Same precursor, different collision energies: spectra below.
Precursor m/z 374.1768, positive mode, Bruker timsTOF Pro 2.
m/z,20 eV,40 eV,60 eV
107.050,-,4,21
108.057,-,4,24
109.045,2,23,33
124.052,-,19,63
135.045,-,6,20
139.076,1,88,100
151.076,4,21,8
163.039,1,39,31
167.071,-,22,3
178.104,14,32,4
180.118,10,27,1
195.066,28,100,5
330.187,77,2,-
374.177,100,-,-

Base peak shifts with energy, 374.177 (C21H25FNO4+) first, then 139.076 (C8H11O2+) at the top of the ramp.
Give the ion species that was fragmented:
[M+H]+
Assign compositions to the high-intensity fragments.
330.187 C20H25FNO2+, 195.066 C10H11O4+, 180.118 C11H15FN+, 178.104 C11H13FN+, 167.071 C9H11O3+, 163.039 C9H7O3+, 139.076 C8H11O2+, 124.052 C7H8O2+
Which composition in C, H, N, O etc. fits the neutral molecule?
C21H24FNO4
Proposed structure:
COc1cc(OC)cc(C(C(=O)O)N2CC(c3ccc(F)cc3)CC2C)c1
